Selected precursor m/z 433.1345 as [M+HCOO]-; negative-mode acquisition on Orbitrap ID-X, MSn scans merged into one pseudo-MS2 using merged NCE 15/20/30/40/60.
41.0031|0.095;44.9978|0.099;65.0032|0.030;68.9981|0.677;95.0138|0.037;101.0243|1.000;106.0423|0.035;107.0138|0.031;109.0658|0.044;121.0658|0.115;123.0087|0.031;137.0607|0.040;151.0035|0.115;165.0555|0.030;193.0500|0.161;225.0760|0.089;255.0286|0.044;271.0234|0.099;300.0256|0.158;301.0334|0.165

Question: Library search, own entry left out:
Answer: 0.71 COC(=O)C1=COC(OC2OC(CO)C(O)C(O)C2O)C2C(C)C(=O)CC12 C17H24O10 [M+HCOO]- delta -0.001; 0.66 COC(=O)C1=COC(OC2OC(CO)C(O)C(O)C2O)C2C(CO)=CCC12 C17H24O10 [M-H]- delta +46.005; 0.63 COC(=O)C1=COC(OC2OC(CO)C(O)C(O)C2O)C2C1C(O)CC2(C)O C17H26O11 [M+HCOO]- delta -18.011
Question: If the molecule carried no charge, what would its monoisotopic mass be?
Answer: 388.1369
Question: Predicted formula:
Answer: C17H24O10
Question: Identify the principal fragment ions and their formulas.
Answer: 193.0500 C10H9O4-; 151.0035 C7H3O4-; 121.0658 C8H9O-; 101.0243 C4H5O3-; 68.9981 C3HO2-
Question: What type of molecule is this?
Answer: Lipids and lipid-like molecules > Prenol lipids > Terpene glycosides
Question: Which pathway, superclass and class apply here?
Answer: Terpenoids; Monoterpenoids; Iridoids monoterpenoids
Question: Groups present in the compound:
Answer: ester, ketone, alcohol, methoxy, glycoside
Question: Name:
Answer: Verbenalin
Question: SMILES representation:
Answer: COC(=O)C1=COC(OC2OC(CO)C(O)C(O)C2O)C2C(C)CC(=O)C12
